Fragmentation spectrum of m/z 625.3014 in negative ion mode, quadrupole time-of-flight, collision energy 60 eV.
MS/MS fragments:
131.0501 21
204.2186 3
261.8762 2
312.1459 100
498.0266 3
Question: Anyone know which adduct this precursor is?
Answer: [2M-H]-
Question: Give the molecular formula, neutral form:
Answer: C16H19N5O2
Question: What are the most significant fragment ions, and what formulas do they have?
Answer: 312.1459 C16H18N5O2-, 131.0501 C9H7O-
Question: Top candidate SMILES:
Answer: CCN(CC(C)c1nn[nH]n1)C(=O)c1cc2cccc(C)c2o1
